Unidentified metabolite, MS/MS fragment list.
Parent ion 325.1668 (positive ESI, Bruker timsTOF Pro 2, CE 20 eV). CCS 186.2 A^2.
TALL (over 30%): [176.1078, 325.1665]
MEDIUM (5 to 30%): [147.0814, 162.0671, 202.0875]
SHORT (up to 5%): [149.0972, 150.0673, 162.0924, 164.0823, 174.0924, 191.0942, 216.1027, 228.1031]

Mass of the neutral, [M+H]+ basis: 325.1668 - 1.0073 = 324.1595 Da
33 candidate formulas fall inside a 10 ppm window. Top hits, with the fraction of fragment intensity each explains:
C11H20N10S +0.7 ppm, 100%
C15H21FN4O3 -0.8 ppm, 100%
C16H25N2O3P -2.3 ppm, 99%
C18H20N4O2 +2.8 ppm, 100%
C13H21ClN8 +5.4 ppm, 100%
Fragment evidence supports C18H20N4O2 and C11H20N10S equally; accepted formula C18H20N4O2 at +2.8 ppm with RDBE 11.
Proposed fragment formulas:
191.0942 C9H11N4O+, loss of C9H10O
176.1078 C11H14NO+, loss of C7H7N3O
162.0671 C8H8N3O+, loss of C10H13NO
149.0972 C10H13O+, loss of C8H8N4O
147.0814 C10H11O+, loss of C8H10N4O
This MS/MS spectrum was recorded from COc1ccc2c(c1)CN(Cc1cc(-c3cnn(C)c3)no1)CC2, which has the formula C18H20N4O2.
